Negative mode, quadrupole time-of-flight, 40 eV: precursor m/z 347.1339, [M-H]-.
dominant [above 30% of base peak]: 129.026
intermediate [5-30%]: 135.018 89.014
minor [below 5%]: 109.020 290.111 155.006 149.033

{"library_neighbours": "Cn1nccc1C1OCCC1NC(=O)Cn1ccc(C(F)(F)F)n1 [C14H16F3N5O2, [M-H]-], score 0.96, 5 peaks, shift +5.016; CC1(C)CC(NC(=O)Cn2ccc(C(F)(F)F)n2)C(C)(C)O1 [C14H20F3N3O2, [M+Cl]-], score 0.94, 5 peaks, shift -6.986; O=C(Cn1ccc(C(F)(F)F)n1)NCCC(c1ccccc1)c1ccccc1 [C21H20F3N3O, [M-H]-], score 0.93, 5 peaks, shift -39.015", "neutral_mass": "348.1409", "formula": "C14H19F3N4O3", "fragments": "135.018 C4H2F3N2-, 129.026 C5H3F2N2-, 89.014 C5HN2-", "groups": "amide, methoxy, pyrrolidine, pyrazole, trifluoromethyl", "smiles": "CNC(=O)C1(COC)CCCN1C(=O)Cn1ccc(C(F)(F)F)n1"}
